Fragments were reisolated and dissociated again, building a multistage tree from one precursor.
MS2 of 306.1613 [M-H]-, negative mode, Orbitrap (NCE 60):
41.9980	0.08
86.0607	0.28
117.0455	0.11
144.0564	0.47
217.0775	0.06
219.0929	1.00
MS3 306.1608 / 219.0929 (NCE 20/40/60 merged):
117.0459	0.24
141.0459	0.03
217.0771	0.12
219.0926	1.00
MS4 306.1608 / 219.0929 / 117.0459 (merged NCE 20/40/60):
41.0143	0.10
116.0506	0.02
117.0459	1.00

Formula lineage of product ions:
C19H20N3O-, minus C4H9NO gives C15H11N2-, minus C8H6 gives C7H5N2-
Which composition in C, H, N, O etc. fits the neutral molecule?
C19H21N3O
Top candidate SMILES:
CC(C)C(=O)NC(Cc1ccccc1)c1nc2ccccc2[nH]1
